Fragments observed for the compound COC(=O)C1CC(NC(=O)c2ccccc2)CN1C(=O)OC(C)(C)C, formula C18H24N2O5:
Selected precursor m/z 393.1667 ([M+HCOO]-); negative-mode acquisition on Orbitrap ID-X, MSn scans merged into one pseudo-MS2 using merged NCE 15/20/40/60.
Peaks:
mz 41.998 intens 13
mz 44.998 intens 96
mz 112.003 intens 9
mz 120.045 intens 13
mz 187.087 intens 7
mz 247.109 intens 10
mz 273.088 intens 4
mz 347.161 intens 100
